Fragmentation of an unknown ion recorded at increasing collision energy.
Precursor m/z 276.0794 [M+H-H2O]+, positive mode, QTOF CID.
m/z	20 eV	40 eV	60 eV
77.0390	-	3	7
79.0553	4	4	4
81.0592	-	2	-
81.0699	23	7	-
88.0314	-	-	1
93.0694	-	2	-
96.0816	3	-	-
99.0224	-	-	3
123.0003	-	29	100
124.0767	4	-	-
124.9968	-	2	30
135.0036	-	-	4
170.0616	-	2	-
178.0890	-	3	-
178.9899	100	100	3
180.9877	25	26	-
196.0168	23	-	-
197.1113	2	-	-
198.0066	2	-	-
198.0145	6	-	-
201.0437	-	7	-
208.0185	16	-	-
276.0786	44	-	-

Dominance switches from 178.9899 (C9H4ClO2+) to 123.0003 (C7H4Cl+) across the collision energy range.
Assigned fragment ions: 208.0185 C10H7ClNO2+, 196.0168 C9H7ClNO2+, 178.9899 C9H4ClO2+, 123.0003 C7H4Cl+, 81.0699 C6H9+
Assigned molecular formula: C15H16ClNO3
Which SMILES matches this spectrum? O=C(NCC(CO)C1CC1)c1oc2ccccc2c1Cl
